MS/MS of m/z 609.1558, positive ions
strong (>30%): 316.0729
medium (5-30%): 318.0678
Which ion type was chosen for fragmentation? [2M+Na]+
Neutral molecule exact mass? 293.0834
What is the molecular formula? C13H15N3O3S
Which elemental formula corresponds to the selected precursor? C26H30N6NaO6S2+
Instrument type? Bruker timsTOF Pro 2
Energy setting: 40 eV
CCS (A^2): 246.7
